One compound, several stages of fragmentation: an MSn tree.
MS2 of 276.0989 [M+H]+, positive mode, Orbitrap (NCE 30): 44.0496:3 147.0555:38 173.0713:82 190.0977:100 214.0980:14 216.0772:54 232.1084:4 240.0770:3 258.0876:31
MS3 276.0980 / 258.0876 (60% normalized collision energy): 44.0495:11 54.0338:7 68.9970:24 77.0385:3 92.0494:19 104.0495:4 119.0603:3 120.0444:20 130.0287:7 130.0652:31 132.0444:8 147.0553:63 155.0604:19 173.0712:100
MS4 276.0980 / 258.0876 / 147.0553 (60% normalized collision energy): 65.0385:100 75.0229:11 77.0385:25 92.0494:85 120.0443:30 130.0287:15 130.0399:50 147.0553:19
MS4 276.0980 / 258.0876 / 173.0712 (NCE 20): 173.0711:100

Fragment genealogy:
C13H14N3O4+, minus H2O gives C13H12N3O3+, minus C5H5NO2 gives C8H7N2O+
C13H14N3O4+, minus H2O gives C13H12N3O3+, minus C3H3NO2 gives C10H9N2O+
{"formula": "C13H13N3O4", "class": "Benzodiazines", "smiles": "CC(NC(=O)CC(=O)O)c1nc(=O)c2ccccc2[nH]1"}
